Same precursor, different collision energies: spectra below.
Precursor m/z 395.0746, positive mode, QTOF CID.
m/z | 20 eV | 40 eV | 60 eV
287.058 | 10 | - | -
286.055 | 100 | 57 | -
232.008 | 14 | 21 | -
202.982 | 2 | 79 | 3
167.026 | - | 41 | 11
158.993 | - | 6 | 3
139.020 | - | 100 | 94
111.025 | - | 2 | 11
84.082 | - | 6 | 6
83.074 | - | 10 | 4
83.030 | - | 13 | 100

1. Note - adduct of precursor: [M+H]+
2. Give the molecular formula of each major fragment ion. 286.055 C12H13FNO4S+; 232.008 C8H7FNO4S+; 202.982 C7H4FO4S+; 139.020 C7H4FO2+; 111.025 C6H4FO+
3. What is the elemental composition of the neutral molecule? C14H19FN2O6S2
4. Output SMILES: CN(C)S(=O)(=O)C1CCCN(S(=O)(=O)c2cc(F)cc(C(=O)O)c2)C1
